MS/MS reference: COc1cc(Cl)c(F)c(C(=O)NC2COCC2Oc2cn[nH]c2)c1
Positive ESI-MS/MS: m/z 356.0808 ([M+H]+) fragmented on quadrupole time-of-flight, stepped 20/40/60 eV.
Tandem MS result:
[95.0295=15%,96.0374=10%,135.0557=12%,143.9777=8%,159.0010=19%,186.9959=100%,204.0228=7%,356.0813=35%]
Ion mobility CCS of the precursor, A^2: 176.2
